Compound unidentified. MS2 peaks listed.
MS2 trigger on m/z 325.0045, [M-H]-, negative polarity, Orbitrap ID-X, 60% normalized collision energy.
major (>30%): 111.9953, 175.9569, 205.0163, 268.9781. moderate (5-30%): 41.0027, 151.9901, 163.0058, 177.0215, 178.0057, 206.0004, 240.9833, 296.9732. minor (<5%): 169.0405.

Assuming [M-H]-, subtracting the adduct gives 325.0045 + 1.0073 = 326.0118 Da for the neutral.
Taking C13H11ClN2O4S from the 56 candidates at 5 ppm (-3.2 ppm error, RDBE 9).
Taking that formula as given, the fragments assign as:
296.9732 C11H6ClN2O4S-, loss of ethylene (C2H4)
268.9781 C10H6ClN2O3S-, loss of C3H4O
175.9569 C5H3ClNO2S-, loss of C8H7NO2
111.9953 C5H3ClN-, loss of C8H7NO4S
41.0027 C2HO-, loss of C11H9ClN2O3S
Verdict: c12cc(NS(=O)(=O)c3ccc(Cl)nc3)ccc1OCCO2 (formula C13H11ClN2O4S).
